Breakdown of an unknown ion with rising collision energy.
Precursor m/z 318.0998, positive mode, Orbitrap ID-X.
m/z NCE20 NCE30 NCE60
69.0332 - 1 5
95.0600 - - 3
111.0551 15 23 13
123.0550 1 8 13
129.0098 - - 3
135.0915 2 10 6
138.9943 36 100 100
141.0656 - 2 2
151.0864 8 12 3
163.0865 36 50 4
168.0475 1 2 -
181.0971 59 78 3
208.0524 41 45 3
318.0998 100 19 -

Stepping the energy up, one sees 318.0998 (C16H17ClN3O2+) lose its lead to 138.9943 (C7H4ClO+).
Note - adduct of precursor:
[M+H]+
Which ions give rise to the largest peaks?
208.0524 C11H11ClNO+; 163.0865 C9H11N2O+; 151.0864 C8H11N2O+; 138.9943 C7H4ClO+; 135.0915 C8H11N2+; 123.0550 C6H7N2O+; 111.0551 C5H7N2O+
Candidate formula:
C16H16ClN3O2
Canonical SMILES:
Cc1ccc(=O)n(CC2CN(C(=O)c3ccccc3Cl)C2)n1
